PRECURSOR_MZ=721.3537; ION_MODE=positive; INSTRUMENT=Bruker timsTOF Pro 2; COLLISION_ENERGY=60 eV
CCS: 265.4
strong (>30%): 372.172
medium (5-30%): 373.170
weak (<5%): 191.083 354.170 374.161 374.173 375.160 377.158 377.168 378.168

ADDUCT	[2M+Na]+
FORMULA	C18H27N3O2S
NAME	1-acetyl-N-[2-(4-cyclohexyl-1,3-thiazol-2-yl)ethyl]pyrrolidine-2-carboxamide
SMILES	CC(=O)N1CCCC1C(=O)NCCc1nc(C2CCCCC2)cs1
